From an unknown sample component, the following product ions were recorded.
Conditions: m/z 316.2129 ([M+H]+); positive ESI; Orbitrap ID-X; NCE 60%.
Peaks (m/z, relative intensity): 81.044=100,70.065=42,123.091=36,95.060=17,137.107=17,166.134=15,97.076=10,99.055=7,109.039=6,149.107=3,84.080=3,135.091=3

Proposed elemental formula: C17H25N5O. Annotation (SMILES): CC(C)n1ccc(CC(=O)N2CCCC(c3ccnn3C)C2)n1.
